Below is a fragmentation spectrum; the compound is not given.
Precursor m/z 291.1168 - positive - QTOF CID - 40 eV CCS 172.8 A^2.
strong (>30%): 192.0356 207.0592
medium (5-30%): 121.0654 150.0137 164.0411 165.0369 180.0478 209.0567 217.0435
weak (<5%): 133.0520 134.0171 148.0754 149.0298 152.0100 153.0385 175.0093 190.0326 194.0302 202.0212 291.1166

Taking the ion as [M+H]+, the neutral mass is 291.1168 - 1.0073 = 290.1095 Da.
Mass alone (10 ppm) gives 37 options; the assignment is C15H18N2O2S, error +2.2 ppm, RDBE 8.
Given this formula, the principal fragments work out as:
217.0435 C11H9N2OS+, loss of C4H10O
207.0592 C10H11N2OS+, loss of C5H8O
192.0356 C9H8N2OS+, loss of C6H11O
175.0093 C9H5NOS+, loss of C6H14NO
164.0411 C8H8N2S+, loss of C7H11O2
ID: COc1ccc(-c2csc(NC(=O)C(C)(C)C)n2)cc1  FORMULA: C15H18N2O2S
